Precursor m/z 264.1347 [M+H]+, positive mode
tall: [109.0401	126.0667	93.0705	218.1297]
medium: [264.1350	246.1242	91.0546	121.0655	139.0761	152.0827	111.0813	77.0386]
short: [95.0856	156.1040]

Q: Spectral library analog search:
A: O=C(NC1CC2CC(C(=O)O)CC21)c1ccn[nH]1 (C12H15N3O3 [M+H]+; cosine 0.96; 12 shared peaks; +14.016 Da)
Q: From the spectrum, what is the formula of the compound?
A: C13H17N3O3
Q: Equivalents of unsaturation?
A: 7
Q: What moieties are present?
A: carboxylic acid, amide, pyrazole
Q: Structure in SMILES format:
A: Cc1c[nH]nc1C(=O)NC1CC2CC(C(=O)O)CC21
Q: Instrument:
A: Bruker timsTOF Pro 2
Q: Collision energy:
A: 20 eV
Q: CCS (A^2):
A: 161.3
